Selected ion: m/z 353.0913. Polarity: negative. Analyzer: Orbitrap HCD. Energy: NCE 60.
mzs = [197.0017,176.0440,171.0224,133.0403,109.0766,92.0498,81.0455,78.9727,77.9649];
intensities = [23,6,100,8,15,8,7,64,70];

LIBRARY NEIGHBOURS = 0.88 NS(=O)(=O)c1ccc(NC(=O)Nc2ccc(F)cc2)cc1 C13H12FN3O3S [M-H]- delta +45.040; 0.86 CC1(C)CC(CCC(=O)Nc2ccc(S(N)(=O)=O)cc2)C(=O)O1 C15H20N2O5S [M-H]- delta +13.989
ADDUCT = [M+HCOO]-
CANDIDATE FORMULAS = C14H9FN8 (-1.0 ppm), C16H12F4N2 (-1.8 ppm), C13H16N4O3S (-3.9 ppm), C13H21FO3S2 (+4.8 ppm); 29 CHNOPSFCl formulas within 5 ppm
FORMULA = C13H16N4O3S
PRECURSOR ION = C14H17N4O5S-
RDBE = 8
SMILES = CCn1ncc(C(=O)Nc2ccc(S(N)(=O)=O)cc2)c1C
